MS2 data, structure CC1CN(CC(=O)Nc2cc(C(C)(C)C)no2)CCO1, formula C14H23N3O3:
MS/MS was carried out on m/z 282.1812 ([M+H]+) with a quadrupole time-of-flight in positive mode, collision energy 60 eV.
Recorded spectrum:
mz,rel. int.,label
114.0918,1000,C6H12NO+
84.0809,380,C5H10N+
70.0654,296,C4H8N+
96.0809,200,C6H10N+
99.0680,193,C5H9NO+
71.0729,86,C4H9N+
86.0963,75,C5H12N+
72.0813,58,C4H10N+
81.0574,41,C5H7N+
68.0129,41,C3H2NO+
86.0600,31,C4H8NO+
67.0296,28,C3H3N2+
80.0500,24,C5H6N+
72.0446,23,C3H6NO+
